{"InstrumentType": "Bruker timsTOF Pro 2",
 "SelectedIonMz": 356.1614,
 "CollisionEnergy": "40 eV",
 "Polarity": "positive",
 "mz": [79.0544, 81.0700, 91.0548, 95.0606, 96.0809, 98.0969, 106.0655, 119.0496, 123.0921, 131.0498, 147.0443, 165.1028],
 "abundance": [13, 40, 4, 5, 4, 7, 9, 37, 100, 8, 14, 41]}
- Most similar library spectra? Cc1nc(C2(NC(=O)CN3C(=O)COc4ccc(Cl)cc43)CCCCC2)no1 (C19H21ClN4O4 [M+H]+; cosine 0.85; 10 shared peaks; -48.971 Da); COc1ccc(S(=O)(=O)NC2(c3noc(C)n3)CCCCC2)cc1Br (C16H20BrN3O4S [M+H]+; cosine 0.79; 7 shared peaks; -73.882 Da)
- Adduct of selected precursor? [M+H]+
- Formula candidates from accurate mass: C19H21N3O4 (+2.6 ppm), C14H21F4N3O3 (+6.2 ppm), C15H23FN5O2P (-9.1 ppm), C17H20F3N3O2 (+9.5 ppm); 57 CHNOPSFCl formulas within 10 ppm
- Molecular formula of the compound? C19H21N3O4
- Annotated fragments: 165.1028 C9H13N2O+, 147.0443 C9H7O2+, 123.0921 C7H11N2+, 119.0496 C8H7O+, 81.0700 C6H9+
- What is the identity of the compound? N-[1-(5-methyl-1,2,4-oxadiazol-3-yl)cyclohexyl]-1-oxo-3,4-dihydro-1H-2-benzopyran-3-carboxamide
- Which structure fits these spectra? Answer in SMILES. Cc1nc(C2(NC(=O)C3Cc4ccccc4C(=O)O3)CCCCC2)no1
